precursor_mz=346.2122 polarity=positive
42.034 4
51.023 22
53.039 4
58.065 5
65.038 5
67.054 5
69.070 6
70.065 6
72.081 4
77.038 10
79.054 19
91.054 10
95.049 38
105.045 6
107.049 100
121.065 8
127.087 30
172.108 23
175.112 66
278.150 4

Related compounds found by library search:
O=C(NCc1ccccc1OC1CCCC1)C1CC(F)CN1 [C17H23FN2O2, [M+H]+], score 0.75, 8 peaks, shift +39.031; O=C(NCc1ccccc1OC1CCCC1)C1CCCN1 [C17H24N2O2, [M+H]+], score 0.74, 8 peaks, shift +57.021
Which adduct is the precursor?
[M+H]+
Determine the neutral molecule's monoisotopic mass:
345.2052
Formula:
C19H27N3O3
Write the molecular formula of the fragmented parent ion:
C19H28N3O3+
Can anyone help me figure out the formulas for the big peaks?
175.112 C12H15O+, 107.049 C7H7O+, 95.049 C6H7O+
Which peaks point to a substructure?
91.054 = benzyl/tropylium; 77.038 = phenyl
Annotated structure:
CC1CN(C(=O)NCc2ccccc2OC2CCCC2)CC(=O)N1C
Instrument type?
Orbitrap ID-X, MSn scans merged into one pseudo-MS2
Which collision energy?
merged NCE 15/20/40/60
